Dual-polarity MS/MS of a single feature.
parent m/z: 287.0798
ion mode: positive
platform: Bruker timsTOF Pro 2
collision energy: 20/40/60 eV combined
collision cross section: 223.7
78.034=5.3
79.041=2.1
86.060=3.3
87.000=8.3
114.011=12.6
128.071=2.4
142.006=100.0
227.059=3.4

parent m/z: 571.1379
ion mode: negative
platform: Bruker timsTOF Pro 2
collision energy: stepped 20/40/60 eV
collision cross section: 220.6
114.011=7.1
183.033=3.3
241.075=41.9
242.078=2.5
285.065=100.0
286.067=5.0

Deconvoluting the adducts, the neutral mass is 286.0725 from 287.0798 as [M+H]+, 286.0726 from 571.1379 as [2M-H]-.
{"formula": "C12H15ClN2O4", "fragments": "from the [2M-H]- precursor, 285.065 C12H14ClN2O4-; 241.075 C11H14ClN2O2-; 183.033 C8H8ClN2O-; 114.011 C5H5ClN-", "smiles": "Cn1cc(Cl)cc1C(=O)N1CCOCC1CC(=O)O"}
